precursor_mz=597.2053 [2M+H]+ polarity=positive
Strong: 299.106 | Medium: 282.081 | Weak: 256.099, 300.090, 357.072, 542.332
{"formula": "C13H18N2O4S", "fragments": "299.106 C13H19N2O4S+; 282.081 C13H16NO4S+", "name": "N-(2-methoxy-5-sulfamoylphenyl)cyclopentanecarboxamide", "smiles": "COc1ccc(S(N)(=O)=O)cc1NC(=O)C1CCCC1", "instrument": "Bruker timsTOF Pro 2", "collision_energy": "20 eV", "ccs": "230.4"}
